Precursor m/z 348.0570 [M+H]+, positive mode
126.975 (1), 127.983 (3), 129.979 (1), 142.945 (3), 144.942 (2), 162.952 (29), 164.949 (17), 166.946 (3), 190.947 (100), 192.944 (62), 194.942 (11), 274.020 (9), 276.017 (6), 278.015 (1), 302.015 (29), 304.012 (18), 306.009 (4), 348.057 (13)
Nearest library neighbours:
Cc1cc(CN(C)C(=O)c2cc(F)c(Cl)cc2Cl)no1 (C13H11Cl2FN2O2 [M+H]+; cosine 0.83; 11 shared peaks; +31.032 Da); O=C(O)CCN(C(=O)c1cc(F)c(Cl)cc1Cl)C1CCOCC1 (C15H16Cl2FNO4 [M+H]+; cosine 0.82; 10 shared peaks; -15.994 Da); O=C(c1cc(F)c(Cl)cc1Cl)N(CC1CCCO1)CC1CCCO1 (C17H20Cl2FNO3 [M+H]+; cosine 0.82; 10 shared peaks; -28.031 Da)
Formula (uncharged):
C15H16Cl2FNO3
Peak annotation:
302.015 C13H11Cl2FNO2+; 274.020 C12H11Cl2FNO+; 190.947 C7H2Cl2FO+; 162.952 C6H2Cl2F+
What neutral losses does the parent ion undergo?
C2H6O (ethanol) to 302.015
Write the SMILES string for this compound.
CCOC(=O)C1CCCN(C(=O)c2cc(F)c(Cl)cc2Cl)C1
Name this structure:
ethyl 1-(2,4-dichloro-5-fluorobenzoyl)piperidine-3-carboxylate
Which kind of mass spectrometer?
Bruker timsTOF Pro 2
Which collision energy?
stepped 20/40/60 eV
Collision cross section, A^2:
172.1
